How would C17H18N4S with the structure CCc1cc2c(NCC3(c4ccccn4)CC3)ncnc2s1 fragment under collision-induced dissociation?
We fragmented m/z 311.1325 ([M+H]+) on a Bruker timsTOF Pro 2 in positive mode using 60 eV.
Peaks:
89.039 = 44 [C7H5+]; 90.047 = 77 [C7H6+]; 117.058 = 1000 [C8H7N+]; 130.065 = 54 [C9H8N+]; 132.081 = 64 [C9H10N+]; 148.009 = 31 [C7H4N2S+]; 163.033 = 52 [C8H7N2S+]; 165.036 = 63 [C7H7N3S+]; 180.059 = 30 [C8H10N3S+]
Collision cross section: 173.8
